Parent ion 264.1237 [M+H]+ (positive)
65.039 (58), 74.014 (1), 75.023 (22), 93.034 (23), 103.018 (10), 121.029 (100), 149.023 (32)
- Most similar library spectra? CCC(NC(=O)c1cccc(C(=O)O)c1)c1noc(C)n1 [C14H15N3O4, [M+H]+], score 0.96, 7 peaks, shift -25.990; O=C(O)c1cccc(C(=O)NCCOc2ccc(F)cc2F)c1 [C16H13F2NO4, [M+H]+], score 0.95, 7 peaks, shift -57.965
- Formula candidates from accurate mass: C14H17NO4 (+2.5 ppm), C12H22FNS2 (-5.1 ppm), C12H14FN5O (-6.9 ppm), C9H17F4NO3 (+7.5 ppm); 15 CHNOPSFCl formulas within 10 ppm
- Formula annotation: C14H17NO4
- Report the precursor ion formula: C14H18NO4+
- Fragment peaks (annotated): 149.023 C8H5O3+; 121.029 C7H5O2+; 103.018 C7H3O+; 93.034 C6H5O+; 75.023 C6H3+; 65.039 C5H5+
- Enter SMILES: CN(CC1CCOC1)C(=O)c1cccc(C(=O)O)c1
- Identify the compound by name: 3-{methyl[(oxolan-3-yl)methyl]carbamoyl}benzoic acid
- Instrument: Bruker timsTOF Pro 2
- Energy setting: 60 eV
- CCS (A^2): 160.4
